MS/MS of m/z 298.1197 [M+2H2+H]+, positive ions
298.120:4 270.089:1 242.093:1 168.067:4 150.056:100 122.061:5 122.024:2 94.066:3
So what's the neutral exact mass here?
293.0819
Formula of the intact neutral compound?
C15H16ClNO3
Which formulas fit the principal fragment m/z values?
168.067 C8H10NO3+; 150.056 C8H8NO2+; 122.061 C7H8NO+; 94.066 C6H8N+
functional_groups:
carboxylic acid, amide, benzene ring, aryl chloride
Tentative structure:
O=C(O)C1CCC(C(=O)N2CCc3c(Cl)cccc32)C1
Which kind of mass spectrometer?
Bruker timsTOF Pro 2
Collision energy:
20/40/60 eV combined
Collision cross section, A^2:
172.4
